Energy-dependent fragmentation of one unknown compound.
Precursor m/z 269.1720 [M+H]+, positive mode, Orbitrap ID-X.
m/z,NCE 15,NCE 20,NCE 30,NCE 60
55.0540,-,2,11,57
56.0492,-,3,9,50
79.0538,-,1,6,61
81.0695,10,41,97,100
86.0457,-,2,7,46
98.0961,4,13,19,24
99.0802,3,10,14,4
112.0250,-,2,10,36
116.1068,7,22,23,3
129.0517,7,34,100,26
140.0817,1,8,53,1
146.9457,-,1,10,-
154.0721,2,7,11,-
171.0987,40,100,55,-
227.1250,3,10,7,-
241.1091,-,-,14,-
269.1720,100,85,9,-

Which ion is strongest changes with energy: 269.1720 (C11H21N6O2+) at the low end, 81.0695 (C6H9+) at the high end.
- Key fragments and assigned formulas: 227.1250 C8H15N6O2+; 171.0987 C5H11N6O+; 154.0721 C5H8N5O+; 129.0517 C2H5N6O+; 116.1068 C6H14NO+; 112.0250 C2H2N5O+; 99.0802 C6H11O+; 98.0961 C6H12N+
- What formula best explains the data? C11H20N6O2
- 2D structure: CCC1OCCC1NC(=O)Nc1nnn(C(C)C)n1
